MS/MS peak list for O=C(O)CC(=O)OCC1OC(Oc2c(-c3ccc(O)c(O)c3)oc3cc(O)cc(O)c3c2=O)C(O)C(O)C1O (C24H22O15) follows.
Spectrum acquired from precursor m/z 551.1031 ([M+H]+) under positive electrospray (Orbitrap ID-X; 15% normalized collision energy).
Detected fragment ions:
  85.0285=3 C4H5O2+
  127.0392=6 C6H7O3+
  145.0499=5 C6H9O4+
  159.0291=2 C6H7O5+
  231.0507=3 C9H11O7+
  303.0507=100 C15H11O7+
